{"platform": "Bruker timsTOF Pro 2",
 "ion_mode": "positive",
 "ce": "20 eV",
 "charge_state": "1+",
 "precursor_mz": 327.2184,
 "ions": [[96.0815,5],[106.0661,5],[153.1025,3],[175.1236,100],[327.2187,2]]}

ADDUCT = [M+H]+
FORMULA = C19H26N4O
FRAGMENTS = 175.1236 C11H15N2+, 106.0661 C7H8N+, 96.0815 C6H10N+
SMILES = CC(c1ccccn1)N1CCC(Oc2ccnc(CN(C)C)c2)C1
NAME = dimethyl({[4-({1-[1-(pyridin-2-yl)ethyl]pyrrolidin-3-yl}oxy)pyridin-2-yl]methyl})amine
